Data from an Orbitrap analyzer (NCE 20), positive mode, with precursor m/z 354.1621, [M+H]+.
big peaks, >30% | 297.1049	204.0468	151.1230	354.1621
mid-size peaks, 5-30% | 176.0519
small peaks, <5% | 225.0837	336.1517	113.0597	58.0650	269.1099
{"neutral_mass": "353.1551", "precursor_ion": "C17H22F2N3O3+", "fragments": "336.1517 C17H20F2N3O2+, 297.1049 C14H15F2N2O3+, 225.0837 C11H11F2N2O+, 151.1230 C9H15N2+", "neutral_losses": "H2O (water) to 336.1517", "formula": "C17H21F2N3O3", "rdbe": "8", "groups": "amide; pyridine; piperidine", "smiles": "O=C(NC1CC1)C1CCCN(C(=O)c2cccc(OCC(F)F)n2)C1"}
